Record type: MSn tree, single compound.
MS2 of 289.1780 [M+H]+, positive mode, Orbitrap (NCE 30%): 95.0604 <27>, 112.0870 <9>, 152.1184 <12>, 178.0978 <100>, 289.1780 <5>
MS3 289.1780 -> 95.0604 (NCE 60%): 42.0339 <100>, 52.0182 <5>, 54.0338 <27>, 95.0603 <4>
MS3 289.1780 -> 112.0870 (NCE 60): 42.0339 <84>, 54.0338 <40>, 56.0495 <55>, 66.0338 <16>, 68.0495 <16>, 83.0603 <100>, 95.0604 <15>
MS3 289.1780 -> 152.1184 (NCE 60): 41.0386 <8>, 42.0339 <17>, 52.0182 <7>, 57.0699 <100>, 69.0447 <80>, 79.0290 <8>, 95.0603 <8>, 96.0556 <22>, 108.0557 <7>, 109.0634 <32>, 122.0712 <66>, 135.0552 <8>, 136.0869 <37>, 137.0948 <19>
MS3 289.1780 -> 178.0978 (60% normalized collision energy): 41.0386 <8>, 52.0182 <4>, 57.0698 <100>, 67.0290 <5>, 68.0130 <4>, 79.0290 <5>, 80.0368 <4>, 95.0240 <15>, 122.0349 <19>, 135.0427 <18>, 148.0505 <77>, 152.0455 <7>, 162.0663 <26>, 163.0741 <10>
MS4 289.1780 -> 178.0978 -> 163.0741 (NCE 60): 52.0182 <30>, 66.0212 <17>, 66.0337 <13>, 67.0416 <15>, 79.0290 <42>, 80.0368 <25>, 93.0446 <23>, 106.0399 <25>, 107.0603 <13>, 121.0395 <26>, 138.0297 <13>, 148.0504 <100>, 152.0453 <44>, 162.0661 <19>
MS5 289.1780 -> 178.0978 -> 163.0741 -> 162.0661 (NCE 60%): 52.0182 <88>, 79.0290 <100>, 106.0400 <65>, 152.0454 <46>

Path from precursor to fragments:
C14H21N6O+ -(C9H14N4O)-> C5H7N2+
C14H21N6O+ -(C9H11N3O)-> C5H10N3+
C14H21N6O+ -(C6H7N3O)-> C8H14N3+
C14H21N6O+ -(C5H9N3)-> C9H12N3O+ -(CH3)-> C8H9N3O+ -(H)-> C8H8N3O+
Question: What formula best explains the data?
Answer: C14H20N6O
Question: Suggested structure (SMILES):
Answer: Cn1cc(CNC(=O)Nc2cnc(C(C)(C)C)nc2)cn1
